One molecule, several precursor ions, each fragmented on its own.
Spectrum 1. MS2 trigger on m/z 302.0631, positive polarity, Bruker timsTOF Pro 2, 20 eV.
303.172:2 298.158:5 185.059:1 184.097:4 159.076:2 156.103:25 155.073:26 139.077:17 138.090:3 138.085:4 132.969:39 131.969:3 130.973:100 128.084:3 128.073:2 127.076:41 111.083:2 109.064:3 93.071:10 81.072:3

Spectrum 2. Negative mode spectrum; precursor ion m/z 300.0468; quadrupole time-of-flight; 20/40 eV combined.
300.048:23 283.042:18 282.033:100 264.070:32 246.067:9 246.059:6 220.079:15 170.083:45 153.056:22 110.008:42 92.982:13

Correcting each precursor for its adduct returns 301.0558 from 302.0631 as [M+H]+; 301.0541 from 300.0468 as [M-H]-.
1. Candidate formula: C13H16ClNO3S
2. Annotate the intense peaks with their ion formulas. from the [M-H]- precursor, 283.042 C13H14ClNO2S-; 264.070 C13H14NO3S-; 170.083 C8H12NO3-; 153.056 C8H9O3-; 110.008 C5H4NS-
3. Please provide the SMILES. O=C(O)C1CCC(C(=O)NCc2ccc(Cl)s2)CC1
